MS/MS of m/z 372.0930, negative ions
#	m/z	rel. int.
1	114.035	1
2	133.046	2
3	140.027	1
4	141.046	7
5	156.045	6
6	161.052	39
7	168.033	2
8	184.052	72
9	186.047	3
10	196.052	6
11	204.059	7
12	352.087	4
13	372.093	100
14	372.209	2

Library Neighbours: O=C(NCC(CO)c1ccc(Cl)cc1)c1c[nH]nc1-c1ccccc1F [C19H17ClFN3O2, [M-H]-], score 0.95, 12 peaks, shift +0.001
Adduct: [M-H]-
Candidate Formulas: C15H18F2N3O4P (-0.1 ppm), C9H17F6N5O2S (-1.2 ppm), C10H24N5O4PS2 (-1.2 ppm), C20H15N5OS (+1.5 ppm), C19H17ClFN3O2 (+2.5 ppm); 116 CHNOPSFCl formulas within 10 ppm
Formula: C19H17ClFN3O2
Precursor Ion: C19H16ClFN3O2-
Fragments: 352.087 C19H15ClN3O2-, 196.052 C11H6N3O-, 184.052 C10H6N3O-, 161.052 C9H6FN2-, 156.045 C10H6NO-
Groups: amide, alcohol, benzene ring, pyrazole, aryl fluoride, aryl chloride
Smiles: c1ccc(C(CO)CNC(=O)c2c[nH]nc2-c2ccccc2F)cc1Cl
Instrument: Bruker timsTOF Pro 2
Collision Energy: 20/40/60 eV combined
Ccs: 189.0
